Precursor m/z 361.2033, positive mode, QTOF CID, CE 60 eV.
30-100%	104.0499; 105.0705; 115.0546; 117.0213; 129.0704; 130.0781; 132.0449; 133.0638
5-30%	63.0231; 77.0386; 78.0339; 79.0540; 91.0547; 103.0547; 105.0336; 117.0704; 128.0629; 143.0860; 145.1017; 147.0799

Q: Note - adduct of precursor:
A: [M+H]+
Q: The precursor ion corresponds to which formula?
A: C22H25N4O+
Q: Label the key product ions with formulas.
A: 130.0781 C10H10+, 129.0704 C10H9+, 115.0546 C9H7+, 105.0705 C8H9+, 104.0499 C7H6N+
Q: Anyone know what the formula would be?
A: C22H24N4O
Q: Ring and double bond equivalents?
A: 13
Q: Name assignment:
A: N-cyclopropyl-1-methyl-N-[3-(2-methylphenyl)cyclobutyl]-1H-1,2,3-benzotriazole-5-carboxamide
Q: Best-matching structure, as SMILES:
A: C1(N(C(=O)c2ccc3c(c2)nnn3C)C2CC2)CC(c2ccccc2C)C1
